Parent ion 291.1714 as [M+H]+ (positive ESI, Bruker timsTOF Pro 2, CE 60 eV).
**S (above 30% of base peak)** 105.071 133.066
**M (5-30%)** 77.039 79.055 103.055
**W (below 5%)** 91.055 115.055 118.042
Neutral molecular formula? C16H22N2O3. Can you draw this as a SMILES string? COCC1(C(N)=O)CCCN1Cc1ccc2c(c1)CCO2.
